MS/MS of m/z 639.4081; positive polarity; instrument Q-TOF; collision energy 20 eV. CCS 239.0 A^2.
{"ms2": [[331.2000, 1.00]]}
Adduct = [2M+Na]+
Formula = C17H28N2O3
Fragments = 331.2000 C17H28N2NaO3+
